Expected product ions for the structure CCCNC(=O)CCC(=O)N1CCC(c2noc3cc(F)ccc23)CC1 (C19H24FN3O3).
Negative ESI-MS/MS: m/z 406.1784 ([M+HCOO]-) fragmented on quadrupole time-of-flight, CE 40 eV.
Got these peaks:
M/Z;int;assignment
112.0768;8;C6H10NO-
140.0716;100;C7H10NO2-
156.0658;7;
166.0884;11;
190.0542;15;
319.1052;12;
